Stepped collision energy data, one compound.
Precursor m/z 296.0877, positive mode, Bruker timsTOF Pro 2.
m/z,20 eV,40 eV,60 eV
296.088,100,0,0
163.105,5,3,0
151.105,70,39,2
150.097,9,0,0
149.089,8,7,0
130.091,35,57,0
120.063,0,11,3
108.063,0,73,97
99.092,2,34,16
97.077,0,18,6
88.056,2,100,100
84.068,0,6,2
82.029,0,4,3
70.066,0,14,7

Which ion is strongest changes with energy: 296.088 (C10H16F2N3O3S+) at the low end, 88.056 (C4H7FN+) at the high end.
- Ion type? [M+H]+
- What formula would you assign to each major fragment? 151.105 C6H13F2N2+, 130.091 C6H11FN2+, 120.063 C5H8F2N+, 108.063 C4H8F2N+, 99.092 C5H11N2+, 97.077 C5H9N2+, 88.056 C4H7FN+, 70.066 C4H8N+
- Write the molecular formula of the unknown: C10H15F2N3O3S
- Can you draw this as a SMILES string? O=S(=O)(Cc1ccon1)N1CCN(CC(F)F)CC1
